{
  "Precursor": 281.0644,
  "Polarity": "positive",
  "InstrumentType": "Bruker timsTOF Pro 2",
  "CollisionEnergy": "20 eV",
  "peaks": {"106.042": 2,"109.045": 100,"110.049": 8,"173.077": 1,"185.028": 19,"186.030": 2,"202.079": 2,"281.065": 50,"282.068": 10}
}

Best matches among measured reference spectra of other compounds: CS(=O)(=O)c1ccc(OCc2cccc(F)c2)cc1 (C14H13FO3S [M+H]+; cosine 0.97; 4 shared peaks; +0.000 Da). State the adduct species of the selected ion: [M+H]+. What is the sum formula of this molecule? C14H13FO3S. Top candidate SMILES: CS(=O)(=O)c1ccc(OCc2ccccc2F)cc1.
